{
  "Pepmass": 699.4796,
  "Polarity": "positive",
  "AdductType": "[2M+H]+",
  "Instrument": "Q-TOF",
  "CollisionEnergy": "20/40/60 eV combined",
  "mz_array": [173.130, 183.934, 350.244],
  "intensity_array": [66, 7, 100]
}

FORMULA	C19H31N3O3
GROUPS	lactam, methoxy, urea
SMILES	COCCN1CCCN(C(=O)NC2CC3CC2C2CCCC32)CC1=O
